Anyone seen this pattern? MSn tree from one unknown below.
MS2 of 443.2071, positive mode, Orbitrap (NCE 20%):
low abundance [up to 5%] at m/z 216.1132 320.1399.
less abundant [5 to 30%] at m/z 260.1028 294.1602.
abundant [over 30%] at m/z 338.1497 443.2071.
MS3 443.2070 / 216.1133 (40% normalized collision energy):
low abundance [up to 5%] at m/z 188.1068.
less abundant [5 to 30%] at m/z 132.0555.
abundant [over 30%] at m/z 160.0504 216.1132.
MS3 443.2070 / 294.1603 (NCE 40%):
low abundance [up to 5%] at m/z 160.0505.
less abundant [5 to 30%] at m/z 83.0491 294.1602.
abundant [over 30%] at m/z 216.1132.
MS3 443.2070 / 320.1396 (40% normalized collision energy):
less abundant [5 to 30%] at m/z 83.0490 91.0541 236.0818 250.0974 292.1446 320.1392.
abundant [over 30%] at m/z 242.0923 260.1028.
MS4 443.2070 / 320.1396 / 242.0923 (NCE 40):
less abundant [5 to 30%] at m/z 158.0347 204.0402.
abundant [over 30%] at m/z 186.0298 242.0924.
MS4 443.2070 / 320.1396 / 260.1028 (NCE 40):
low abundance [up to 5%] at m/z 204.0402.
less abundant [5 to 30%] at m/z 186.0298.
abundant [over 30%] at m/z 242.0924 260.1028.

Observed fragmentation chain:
C26H27N4O3+, minus C14H13NO2 gives C12H14N3O+
C26H27N4O3+, minus C8H7NO2 gives C18H20N3O+
C26H27N4O3+, minus C7H9NO gives C19H18N3O2+, minus C6H6 gives C13H12N3O2+
Adduct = [M+H]+
Formula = C26H26N4O3
Smiles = COc1cccc(NC(=O)c2cnn3c2NC2=C(C(=O)CC(C)(C)C2)C3c2ccccc2)c1
